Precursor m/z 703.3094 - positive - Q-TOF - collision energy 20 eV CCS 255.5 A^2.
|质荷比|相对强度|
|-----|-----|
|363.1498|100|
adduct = [2M+Na]+
formula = C17H22F2N2O3
rdbe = 7
